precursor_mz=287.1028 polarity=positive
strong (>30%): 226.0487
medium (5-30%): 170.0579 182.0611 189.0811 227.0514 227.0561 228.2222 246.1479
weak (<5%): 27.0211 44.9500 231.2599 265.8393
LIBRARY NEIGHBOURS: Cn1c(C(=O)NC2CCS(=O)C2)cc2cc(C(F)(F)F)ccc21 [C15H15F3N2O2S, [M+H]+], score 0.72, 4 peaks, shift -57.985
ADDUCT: [M+H]+
FORMULA: C15H14N2O4
FRAGMENTS: 182.0611 C12H8NO+
GROUPS: amide; nitrile; benzene ring; furan
SMILES: CON(C)C(=O)c1occc1COc1cccc(C#N)c1
INSTRUMENT: Bruker timsTOF Pro 2
COLLISION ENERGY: 20 eV
CCS: 254.1
